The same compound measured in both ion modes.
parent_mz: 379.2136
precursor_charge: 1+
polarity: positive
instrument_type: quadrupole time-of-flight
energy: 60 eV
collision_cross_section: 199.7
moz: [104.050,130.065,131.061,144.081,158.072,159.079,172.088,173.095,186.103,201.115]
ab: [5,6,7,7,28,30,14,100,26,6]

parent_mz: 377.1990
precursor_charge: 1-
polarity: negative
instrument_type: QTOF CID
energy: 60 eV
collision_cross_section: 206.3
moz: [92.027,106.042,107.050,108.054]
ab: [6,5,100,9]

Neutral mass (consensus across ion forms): 378.2063 from 379.2136 as [M+H]+; 378.2063 from 377.1990 as [M-H]-
formula: C22H26N4O2
fragments: from the [M-H]- precursor, 107.050 C7H7O-
smiles: Cc1cccc(OCCNC(=O)c2cc(C3CC3)nc3c2cnn3C(C)C)c1
